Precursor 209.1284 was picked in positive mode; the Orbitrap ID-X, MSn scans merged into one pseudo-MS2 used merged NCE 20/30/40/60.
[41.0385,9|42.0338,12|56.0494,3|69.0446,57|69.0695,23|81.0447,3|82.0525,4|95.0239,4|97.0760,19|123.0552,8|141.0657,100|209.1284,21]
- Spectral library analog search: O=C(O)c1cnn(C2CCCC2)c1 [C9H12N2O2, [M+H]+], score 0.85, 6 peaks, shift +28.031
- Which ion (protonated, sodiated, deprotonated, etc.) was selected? [M+H]+
- What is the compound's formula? C11H16N2O2
- Determine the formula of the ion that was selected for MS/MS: C11H17N2O2+
- Calc. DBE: 5
- SMILES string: CCc1c(C(=O)O)cnn1C1CCCC1
